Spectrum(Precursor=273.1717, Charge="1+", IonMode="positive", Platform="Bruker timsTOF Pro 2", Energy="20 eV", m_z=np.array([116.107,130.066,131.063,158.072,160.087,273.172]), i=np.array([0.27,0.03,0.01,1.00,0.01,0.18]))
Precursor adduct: [M+H]+. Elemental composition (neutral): C15H20N4O. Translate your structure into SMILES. c1cncc(-c2n[nH]cc2CNCC2CCCOC2)c1.
